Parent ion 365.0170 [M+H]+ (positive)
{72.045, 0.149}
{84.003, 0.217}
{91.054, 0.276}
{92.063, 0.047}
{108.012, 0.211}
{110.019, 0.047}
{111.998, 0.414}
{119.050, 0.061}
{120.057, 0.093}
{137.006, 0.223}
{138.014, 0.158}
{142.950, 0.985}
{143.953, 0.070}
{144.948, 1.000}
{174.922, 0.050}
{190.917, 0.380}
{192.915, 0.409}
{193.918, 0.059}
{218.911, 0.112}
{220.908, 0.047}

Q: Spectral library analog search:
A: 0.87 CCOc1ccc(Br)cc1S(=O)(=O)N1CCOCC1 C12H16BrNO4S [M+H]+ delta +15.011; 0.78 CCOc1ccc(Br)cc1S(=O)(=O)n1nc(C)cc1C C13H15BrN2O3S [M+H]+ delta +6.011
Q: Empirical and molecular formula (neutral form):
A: C12H17BrN2O4S
Q: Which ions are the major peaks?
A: 218.911 C6H4BrO2S+, 190.917 C5H4BrOS+, 142.950 C5H4Br+, 138.014 C7H6OS+, 137.006 C7H5OS+, 120.057 C8H8O+, 91.054 C7H7+, 72.045 C3H6NO+
Q: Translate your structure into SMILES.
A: CCOc1ccc(Br)cc1S(=O)(=O)NCC(=O)N(C)C
Q: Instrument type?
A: Bruker timsTOF Pro 2
Q: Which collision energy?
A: 60 eV
Q: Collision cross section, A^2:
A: 172.9
